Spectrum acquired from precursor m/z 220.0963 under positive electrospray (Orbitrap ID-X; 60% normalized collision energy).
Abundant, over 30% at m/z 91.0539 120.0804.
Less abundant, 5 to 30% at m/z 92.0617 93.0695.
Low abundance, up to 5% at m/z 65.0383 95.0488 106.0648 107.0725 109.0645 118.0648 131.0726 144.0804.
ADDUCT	[M+H]+
FORMULA	C12H13NO3
SMILES	Cc1ccccc1N1CC(C(=O)O)CC1=O
